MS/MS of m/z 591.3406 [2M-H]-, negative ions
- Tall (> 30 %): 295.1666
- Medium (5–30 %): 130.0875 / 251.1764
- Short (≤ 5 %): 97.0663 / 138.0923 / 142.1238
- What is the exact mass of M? 296.1736
- Give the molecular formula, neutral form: C15H24N2O4
- Formula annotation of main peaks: 295.1666 C15H23N2O4-; 251.1764 C14H23N2O2-; 142.1238 C8H16NO-; 130.0875 C6H12NO2-
- Structure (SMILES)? CCC(C)C(NC(=O)C(C)Cc1c(C)noc1C)C(=O)O
- Which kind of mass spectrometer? Bruker timsTOF Pro 2
- Energy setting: 20/40/60 eV combined
- CCS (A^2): 241.2
